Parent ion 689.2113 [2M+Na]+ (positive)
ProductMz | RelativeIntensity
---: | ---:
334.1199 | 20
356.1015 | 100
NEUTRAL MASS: 333.1113
FORMULA: C19H15N3O3
FRAGMENTS: 356.1015 C19H15N3NaO3+
INSTRUMENT: Bruker timsTOF Pro 2
COLLISION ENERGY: 20 eV
CCS: 258.4
